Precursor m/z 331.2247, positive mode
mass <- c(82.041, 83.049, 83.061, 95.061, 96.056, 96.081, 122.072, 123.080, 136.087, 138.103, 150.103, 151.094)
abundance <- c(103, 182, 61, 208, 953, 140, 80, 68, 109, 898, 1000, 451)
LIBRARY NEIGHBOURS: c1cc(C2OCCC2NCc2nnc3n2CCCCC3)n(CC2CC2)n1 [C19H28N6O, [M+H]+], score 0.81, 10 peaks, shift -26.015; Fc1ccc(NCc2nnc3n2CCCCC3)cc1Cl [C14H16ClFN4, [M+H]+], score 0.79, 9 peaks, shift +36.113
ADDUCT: [M+H]+
NEUTRAL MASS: 330.2168
FORMULA: C17H26N6O
FRAGMENTS: 150.103 C8H12N3+, 138.103 C7H12N3+, 136.087 C7H10N3+, 96.081 C6H10N+, 96.056 C4H6N3+, 95.061 C5H7N2+, 83.049 C5H7O+, 82.041 C3H4N3+
SMILES: Cn1nccc1C1OCCC1CNCc1nnc2n1CCCCC2
INSTRUMENT: Bruker timsTOF Pro 2
COLLISION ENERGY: 60 eV
CCS: 177.6
